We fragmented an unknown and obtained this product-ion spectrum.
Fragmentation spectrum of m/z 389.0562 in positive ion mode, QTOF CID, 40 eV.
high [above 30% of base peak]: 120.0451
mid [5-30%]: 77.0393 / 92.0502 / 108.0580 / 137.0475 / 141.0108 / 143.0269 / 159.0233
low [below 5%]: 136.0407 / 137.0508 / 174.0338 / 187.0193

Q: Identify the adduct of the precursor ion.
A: [M+NH4]+
Q: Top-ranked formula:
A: C15H14ClNO6S
Q: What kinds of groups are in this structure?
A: carboxylic acid; methoxy; aniline nitrogen; sulfonamide; benzene ring; aryl chloride
Q: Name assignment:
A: 3-(4-chloro-2,5-dimethoxybenzenesulfonamido)benzoic acid
Q: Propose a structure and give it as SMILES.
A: COc1cc(S(=O)(=O)Nc2cccc(C(=O)O)c2)c(OC)cc1Cl
